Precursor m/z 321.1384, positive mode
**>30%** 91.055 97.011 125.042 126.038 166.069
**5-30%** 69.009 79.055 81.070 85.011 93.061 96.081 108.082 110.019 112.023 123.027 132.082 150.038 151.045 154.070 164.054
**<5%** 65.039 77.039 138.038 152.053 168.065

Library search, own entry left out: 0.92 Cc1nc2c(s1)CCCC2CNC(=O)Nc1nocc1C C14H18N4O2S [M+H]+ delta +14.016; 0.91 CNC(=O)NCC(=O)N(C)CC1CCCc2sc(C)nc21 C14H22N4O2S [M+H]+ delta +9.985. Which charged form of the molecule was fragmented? [M+H]+. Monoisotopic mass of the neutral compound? 320.1307. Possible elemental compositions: C15H20N4O2S (+1.3 ppm), C15H17FN4O3 (+8.3 ppm), C10H18F2N8S (-10.0 ppm), C19H22ClFO (-10.0 ppm); 49 CHNOPSFCl formulas within 10 ppm. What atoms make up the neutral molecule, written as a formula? C15H20N4O2S. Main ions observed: 166.069 C9H12NS+; 154.070 C8H12NS+; 150.038 C8H8NS+; 126.038 C6H8NS+; 125.042 C7H9S+; 97.011 C5H5S+; 81.070 C6H9+; 69.009 C2HN2O+. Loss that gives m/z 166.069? C6H9N3O2. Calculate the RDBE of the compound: 8. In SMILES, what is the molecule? n1c(C)sc2c1C(CN(C)C(=O)Nc1nocc1C)CCC2. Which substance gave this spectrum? 3-methyl-1-(4-methyl-1,2-oxazol-3-yl)-3-[(2-methyl-4,5,6,7-tetrahydro-1,3-benzothiazol-4-yl)methyl]urea. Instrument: Bruker timsTOF Pro 2. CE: 60 eV. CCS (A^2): 169.6.
